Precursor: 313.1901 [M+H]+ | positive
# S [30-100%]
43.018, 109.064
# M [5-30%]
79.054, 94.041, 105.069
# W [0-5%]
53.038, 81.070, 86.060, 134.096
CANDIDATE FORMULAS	C11H28N4O4S (-1.0 ppm), C19H24N2O2 (-3.1 ppm), C12H29FN4S2 (+3.4 ppm); 13 CHNOPSFCl formulas within 5 ppm
FORMULA	C19H24N2O2
FRAGMENTS	134.096 C9H12N+; 109.064 C7H9O+; 105.069 C8H9+; 94.041 C6H6O+; 81.070 C6H9+; 79.054 C6H7+; 43.018 C2H3O+
INSTRUMENT	Orbitrap ID-X
COLLISION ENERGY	NCE 60
